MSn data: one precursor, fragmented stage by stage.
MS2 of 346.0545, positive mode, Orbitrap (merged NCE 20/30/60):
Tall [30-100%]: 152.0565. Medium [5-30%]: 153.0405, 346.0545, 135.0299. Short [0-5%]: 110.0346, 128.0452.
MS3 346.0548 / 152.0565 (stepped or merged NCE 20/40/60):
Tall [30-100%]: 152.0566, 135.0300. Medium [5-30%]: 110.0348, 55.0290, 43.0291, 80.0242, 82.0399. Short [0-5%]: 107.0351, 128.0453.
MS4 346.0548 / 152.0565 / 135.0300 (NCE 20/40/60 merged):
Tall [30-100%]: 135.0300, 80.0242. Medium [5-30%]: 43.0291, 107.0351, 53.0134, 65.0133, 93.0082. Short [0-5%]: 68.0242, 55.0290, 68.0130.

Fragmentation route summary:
C10H13N5O7P+, minus C5H7O6P gives C5H6N5O+, minus H3N gives C5H3N4O+
PRECURSOR_TYPE: [M+H]+. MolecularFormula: C10H12N5O7P. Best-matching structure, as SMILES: NC1=NC(=O)C2N=CN(C3OC4COP(=O)(O)OC4C3O)C2=N1.
